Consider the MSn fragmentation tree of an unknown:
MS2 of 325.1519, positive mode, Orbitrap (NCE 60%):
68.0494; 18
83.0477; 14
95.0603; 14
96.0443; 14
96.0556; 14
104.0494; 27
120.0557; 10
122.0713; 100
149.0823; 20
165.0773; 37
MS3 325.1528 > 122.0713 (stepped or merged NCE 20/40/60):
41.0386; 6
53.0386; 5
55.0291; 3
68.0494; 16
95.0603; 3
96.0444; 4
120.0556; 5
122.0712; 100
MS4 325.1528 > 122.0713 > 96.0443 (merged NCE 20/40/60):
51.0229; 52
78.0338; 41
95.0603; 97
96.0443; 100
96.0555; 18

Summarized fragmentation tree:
C15H17N8O+ -(C9H9N5O)-> C6H8N3+
What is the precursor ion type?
[M+H]+
Which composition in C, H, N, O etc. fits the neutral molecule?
C15H16N8O
Top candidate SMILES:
O=C(Cn1nnc(-c2ccccc2)n1)NC1CCc2ncnn2C1
